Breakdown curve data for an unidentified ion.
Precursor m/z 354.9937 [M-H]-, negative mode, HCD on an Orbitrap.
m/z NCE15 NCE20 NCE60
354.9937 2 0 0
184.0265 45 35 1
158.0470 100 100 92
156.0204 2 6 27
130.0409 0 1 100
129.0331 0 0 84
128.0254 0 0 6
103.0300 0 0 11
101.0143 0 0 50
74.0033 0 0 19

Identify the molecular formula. C14H9BrN6O
Class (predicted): N-phenylureas
SMILES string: N#Cc1ccc(NC(=O)Nc2ccccc2Br)c2n[nH]nc12
